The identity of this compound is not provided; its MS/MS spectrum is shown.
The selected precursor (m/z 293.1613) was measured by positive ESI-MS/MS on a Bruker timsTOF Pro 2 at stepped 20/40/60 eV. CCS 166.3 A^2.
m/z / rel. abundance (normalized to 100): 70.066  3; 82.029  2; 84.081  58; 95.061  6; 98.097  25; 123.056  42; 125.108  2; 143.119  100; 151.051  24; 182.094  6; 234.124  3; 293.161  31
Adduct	[M+H]+
Formula	C14H20N4O3
Smiles	Cc1nc(C(=O)N(C)C2CCCCNC2=O)c(=O)[nH]c1C
